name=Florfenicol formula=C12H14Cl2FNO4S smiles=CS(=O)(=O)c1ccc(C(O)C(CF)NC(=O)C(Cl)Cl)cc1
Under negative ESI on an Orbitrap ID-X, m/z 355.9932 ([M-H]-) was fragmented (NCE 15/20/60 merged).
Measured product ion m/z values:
**High (>30%)** 78.986,119.050,183.012,185.027,218.989,335.986
**Mid (5-30%)** 63.962,82.946,151.967,155.017,168.996,355.992
